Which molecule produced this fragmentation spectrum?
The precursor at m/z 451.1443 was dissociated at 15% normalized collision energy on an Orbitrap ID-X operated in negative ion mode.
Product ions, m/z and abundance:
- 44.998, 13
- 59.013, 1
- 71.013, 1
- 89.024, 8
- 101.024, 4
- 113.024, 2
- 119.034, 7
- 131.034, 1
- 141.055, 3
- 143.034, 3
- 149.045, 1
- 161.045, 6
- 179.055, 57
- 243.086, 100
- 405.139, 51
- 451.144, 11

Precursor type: [M+HCOO]-
Identify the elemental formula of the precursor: C18H27O13-
Which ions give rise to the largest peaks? 405.139 C17H25O11-, 243.086 C11H15O6-, 179.055 C6H11O6-
What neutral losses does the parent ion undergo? CH2O2 (formic acid from the adduct) to 405.139
Formula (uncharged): C17H26O11
2D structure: COC(=O)C1=COC(OC2OC(CO)C(O)C(O)C2O)C2C(C)OC(O)CC12
Proposed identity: Morroniside
Isolated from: Lonicera tatarica, Lonicera japonica, Cornus officinalis and others
